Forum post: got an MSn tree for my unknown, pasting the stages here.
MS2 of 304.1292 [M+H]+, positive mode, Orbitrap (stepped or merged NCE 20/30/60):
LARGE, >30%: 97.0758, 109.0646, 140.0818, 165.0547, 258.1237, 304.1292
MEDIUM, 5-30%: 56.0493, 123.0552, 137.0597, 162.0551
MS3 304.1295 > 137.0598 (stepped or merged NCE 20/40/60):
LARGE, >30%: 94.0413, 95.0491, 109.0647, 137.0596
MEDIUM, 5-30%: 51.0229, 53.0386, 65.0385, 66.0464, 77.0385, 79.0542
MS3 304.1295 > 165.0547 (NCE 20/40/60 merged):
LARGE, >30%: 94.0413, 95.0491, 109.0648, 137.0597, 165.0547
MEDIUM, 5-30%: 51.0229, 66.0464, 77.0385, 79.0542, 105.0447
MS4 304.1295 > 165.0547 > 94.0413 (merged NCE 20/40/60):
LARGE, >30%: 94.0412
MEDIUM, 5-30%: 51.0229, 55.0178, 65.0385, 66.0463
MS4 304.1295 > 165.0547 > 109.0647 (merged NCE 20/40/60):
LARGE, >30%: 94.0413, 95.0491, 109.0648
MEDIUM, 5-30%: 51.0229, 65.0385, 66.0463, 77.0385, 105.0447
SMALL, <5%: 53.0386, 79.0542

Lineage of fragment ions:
C15H18N3O4+ -(C7H9N3O2)-> C8H9O2+
C15H18N3O4+ -(C6H9N3O)-> C9H9O3+ -(C3H3O2)-> C6H6O+
C15H18N3O4+ -(C6H9N3O)-> C9H9O3+ -(C2O2)-> C7H9O+
Empirical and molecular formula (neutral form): C15H17N3O4. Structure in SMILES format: COc1ccc(C(NC(=O)c2cc(C)nn2C)C(=O)O)cc1.
